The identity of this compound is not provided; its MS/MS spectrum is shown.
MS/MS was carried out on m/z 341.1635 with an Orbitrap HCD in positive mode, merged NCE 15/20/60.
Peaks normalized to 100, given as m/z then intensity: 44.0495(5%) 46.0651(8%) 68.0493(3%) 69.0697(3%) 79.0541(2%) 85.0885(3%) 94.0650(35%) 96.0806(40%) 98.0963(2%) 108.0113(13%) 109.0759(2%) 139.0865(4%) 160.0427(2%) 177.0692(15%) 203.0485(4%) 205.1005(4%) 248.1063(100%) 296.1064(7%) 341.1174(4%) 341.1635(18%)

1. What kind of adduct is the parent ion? [M+H]+
2. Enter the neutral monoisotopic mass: 340.1569
3. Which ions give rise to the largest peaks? 296.1064 C13H18N3O3S+, 248.1063 C9H18N3O3S+, 177.0692 C6H13N2O2S+, 108.0113 C2H6NO2S+, 96.0806 C6H10N+, 94.0650 C6H8N+, 46.0651 C2H8N+, 44.0495 C2H6N+
4. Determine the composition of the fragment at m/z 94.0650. C6H8N+
5. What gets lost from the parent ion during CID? C2H7N (dimethylamine or ethylamine) to 296.1064
6. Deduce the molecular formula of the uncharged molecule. C15H24N4O3S
7. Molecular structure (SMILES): c1(NC(=O)NCC2CCN(S(=O)(=O)N(C)C)CC2)ccccc1
